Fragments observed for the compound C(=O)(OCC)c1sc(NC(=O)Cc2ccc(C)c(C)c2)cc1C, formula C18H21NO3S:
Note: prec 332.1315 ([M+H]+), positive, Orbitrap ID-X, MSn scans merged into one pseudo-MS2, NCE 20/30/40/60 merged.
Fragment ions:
intense, over 30%:
119.0853, 186.0582
moderate, 5 to 30%:
80.0494, 81.0572, 113.0292, 114.0370, 158.0269, 332.1306
